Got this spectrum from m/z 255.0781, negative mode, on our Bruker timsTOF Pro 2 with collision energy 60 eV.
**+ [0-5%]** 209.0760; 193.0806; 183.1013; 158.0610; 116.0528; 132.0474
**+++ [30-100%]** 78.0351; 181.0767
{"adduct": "[M-H]-", "neutral_mass": "256.0848", "formula": "C14H12N2O3", "fragments": "209.0760 C13H9N2O-; 193.0806 C13H9N2-; 78.0351 C5H4N-", "smiles": "Cc1cccc(C(=O)O)c1NC(=O)c1ccncc1", "name": "3-methyl-2-(pyridine-4-amido)benzoic acid"}
